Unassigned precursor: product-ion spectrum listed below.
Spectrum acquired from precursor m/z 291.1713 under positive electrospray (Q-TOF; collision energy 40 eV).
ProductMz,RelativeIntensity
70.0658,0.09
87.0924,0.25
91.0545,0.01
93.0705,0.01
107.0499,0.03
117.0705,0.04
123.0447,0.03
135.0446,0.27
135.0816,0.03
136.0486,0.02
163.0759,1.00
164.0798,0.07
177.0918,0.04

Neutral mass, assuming [M+H]+: 291.1713 - 1.0073 = 290.1640 Da.
Exam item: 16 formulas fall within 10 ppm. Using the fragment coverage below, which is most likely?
C9H22N8OS +1.0 ppm, 26%
C16H22N2O3 +3.4 ppm, 95%
C11H23ClN6O +6.3 ppm, 90%
C10H23N6O2P +6.9 ppm, 26%
C9H19FN8O2 +8.7 ppm, 79%
Record: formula C16H22N2O3; mass accuracy +3.4 ppm; RDBE 7; chosen by fragment support.
Here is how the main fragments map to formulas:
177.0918 C11H13O2+, loss of C5H10N2O
163.0759 C10H11O2+, loss of C6H12N2O
135.0446 C8H7O2+, loss of C8H16N2O
123.0447 C7H7O2+, loss of C9H16N2O
117.0705 C9H9+, loss of C7H14N2O3
87.0924 C4H11N2+, loss of C12H12O3
70.0658 C4H8N+, loss of C12H15NO3; pyrrolinium (proline/pyrrolidine immonium)
Suggested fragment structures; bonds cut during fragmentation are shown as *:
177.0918 *CCc1ccc2c(c1)OCCCO2
163.0759 *Cc1ccc2c(c1)OCCCO2
87.0924 *N1CCC(N)C1
The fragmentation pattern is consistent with NC1CCN(C(=O)CCc2ccc3c(c2)OCCCO3)C1, formula C16H22N2O3.
